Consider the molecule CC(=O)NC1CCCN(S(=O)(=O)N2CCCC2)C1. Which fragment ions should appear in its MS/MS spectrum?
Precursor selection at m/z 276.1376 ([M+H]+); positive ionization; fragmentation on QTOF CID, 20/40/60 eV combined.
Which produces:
+++ (>30%): 163.054; 205.065
++ (5-30%): 70.065; 72.081; 82.065; 84.081; 97.077; 134.027; 164.053; 165.050; 217.101; 234.127; 276.138
+ (<5%): 99.092; 125.107; 207.062
CCS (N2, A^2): 156.8
